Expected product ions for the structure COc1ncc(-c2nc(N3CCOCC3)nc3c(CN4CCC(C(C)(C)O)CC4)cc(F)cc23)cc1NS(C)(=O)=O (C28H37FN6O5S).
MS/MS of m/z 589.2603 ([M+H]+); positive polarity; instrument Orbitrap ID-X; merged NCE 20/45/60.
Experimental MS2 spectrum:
over 30% | 337.1339 446.1289 [C20H21FN5O4S+] 589.2603 [C28H38FN6O5S+]
5 to 30% | 252.0813 284.1202 [C16H15FN3O+] 310.1208 336.1260 338.1415 [C18H17FN5O+] 352.1209 366.1367 367.1441
up to 5% | 280.1015 292.1007 293.1082 294.1154 306.1171 308.1316 322.1121 339.1495
